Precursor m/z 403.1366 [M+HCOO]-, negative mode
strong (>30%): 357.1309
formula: C16H26N2O3S2
fragments: 357.1309 C16H25N2O3S2-
smiles: CC(=O)NCCc1ccc(S(=O)(=O)NC2CCCCCCC2)s1
instrument: Orbitrap ID-X
collision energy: NCE 15%
